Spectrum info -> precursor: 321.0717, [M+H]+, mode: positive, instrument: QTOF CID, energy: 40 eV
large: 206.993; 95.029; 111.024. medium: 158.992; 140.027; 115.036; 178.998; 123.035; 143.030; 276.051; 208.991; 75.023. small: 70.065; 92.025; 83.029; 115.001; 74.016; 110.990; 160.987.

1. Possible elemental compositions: C12H14F2N2O4S (+0.6 ppm), C9H13ClN6O5 (+2.6 ppm), C7H18ClFN6OS2 (-3.7 ppm), C18H9F5 (+6.2 ppm), C8H10F2N8O2S (+9.0 ppm); 94 CHNOPSFCl formulas within 10 ppm
2. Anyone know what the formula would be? C12H14F2N2O4S
3. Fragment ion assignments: 206.993 C7H5F2O3S+, 178.998 C6H5F2O2S+, 143.030 C7H5F2O+, 115.036 C6H5F2+, 95.029 C6H4F+
4. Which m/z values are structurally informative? 70.065 = pyrrolinium (proline/pyrrolidine immonium)
5. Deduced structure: NC(=O)C1CCCN1S(=O)(=O)c1ccccc1OC(F)F
